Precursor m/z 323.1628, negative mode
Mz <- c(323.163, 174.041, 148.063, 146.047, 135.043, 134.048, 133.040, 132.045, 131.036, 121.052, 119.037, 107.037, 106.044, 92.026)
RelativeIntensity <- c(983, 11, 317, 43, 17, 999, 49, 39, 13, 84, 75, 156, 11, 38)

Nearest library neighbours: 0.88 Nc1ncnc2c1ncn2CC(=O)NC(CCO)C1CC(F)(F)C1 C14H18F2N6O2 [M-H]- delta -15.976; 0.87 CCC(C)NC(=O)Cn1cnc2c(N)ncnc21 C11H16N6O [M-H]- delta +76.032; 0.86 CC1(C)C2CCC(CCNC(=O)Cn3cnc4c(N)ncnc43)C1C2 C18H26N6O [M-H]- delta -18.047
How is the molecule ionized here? [M-H]-
Composition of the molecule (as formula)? C17H20N6O
Label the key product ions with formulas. 148.063 C6H6N5-, 134.048 C5H4N5-, 121.052 C5H5N4-
Structure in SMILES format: CCCCc1ccc(NC(=O)Cn2cnc3c(N)ncnc32)cc1
Which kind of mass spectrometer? Bruker timsTOF Pro 2
Energy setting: 20/40/60 eV combined
Collision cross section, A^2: 189.9
